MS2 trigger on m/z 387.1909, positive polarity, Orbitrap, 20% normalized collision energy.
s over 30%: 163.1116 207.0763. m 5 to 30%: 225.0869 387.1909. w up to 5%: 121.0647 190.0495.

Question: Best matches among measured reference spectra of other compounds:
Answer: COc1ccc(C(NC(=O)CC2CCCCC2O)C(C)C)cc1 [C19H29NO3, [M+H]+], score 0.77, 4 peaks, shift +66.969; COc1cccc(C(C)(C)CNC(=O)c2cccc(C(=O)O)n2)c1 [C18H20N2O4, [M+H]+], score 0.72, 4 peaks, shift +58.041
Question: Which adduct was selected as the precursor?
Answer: [M+H]+
Question: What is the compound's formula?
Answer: C21H26N2O5
Question: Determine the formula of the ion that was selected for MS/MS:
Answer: C21H27N2O5+
Question: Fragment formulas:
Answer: 225.0869 C10H13N2O4+, 207.0763 C10H11N2O3+, 163.1116 C11H15O+, 121.0647 C8H9O+
Question: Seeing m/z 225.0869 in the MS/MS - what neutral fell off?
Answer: C11H14O
Question: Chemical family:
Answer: Benzoxazines / Benzoxazinones
Question: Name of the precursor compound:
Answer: Olodaterol
Question: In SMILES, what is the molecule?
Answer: COc1ccc(CC(C)(C)NCC(O)c2cc(O)cc3c2OCC(=O)N3)cc1
